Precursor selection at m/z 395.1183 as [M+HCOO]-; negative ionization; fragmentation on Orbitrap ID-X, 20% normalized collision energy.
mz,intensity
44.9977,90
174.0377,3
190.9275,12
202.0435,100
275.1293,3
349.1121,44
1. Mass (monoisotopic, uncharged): 350.1201
2. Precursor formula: C20H19N4O3S-
3. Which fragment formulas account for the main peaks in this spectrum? 349.1121 C19H17N4OS-; 202.0435 C10H8N3S-
4. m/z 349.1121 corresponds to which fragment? C19H17N4OS-
5. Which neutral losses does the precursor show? CH2O2 (formic acid from the adduct) to 349.1121
6. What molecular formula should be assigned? C19H18N4OS
7. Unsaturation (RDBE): 13
8. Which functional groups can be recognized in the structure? amide, thioether, benzene ring, pyridine
9. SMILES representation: Cc1ccc(CNC(=O)CSc2ccc(-c3ccncc3)nn2)cc1
